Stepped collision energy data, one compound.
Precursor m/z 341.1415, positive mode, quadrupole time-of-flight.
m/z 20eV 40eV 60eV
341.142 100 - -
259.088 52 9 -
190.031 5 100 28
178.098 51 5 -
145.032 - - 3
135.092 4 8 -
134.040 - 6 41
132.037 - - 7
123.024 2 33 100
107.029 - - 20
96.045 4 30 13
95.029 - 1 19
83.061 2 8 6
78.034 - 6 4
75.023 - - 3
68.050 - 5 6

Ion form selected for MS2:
[M+H]+
Main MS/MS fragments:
259.088 C14H12FN2O2+, 190.031 C10H5FNO2+, 134.040 C8H5FN+, 96.045 C5H6NO+, 95.029 C6H4F+
Provide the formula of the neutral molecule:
C18H17FN4O2
Chemical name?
5-(2-fluorophenyl)-3-[3-(4-methyl-1H-pyrazol-1-yl)pyrrolidine-1-carbonyl]-1,2-oxazole
2D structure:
Cc1cnn(C2CCN(C(=O)c3cc(-c4ccccc4F)on3)C2)c1
